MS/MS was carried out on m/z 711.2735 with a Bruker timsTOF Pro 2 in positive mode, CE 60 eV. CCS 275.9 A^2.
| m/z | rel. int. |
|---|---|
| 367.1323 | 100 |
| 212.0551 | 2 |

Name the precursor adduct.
[2M+Na]+
Formula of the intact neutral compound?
C16H20N6OS
Give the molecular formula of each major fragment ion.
367.1323 C16H20N6NaOS+
Candidate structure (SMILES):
Cc1ccnc2nc(C(=O)NCCc3nc(C(C)(C)C)cs3)nn12
Exam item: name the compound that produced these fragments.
N-[2-(4-tert-butyl-1,3-thiazol-2-yl)ethyl]-7-methyl-[1,2,4]triazolo[1,5-a]pyrimidine-2-carboxamide
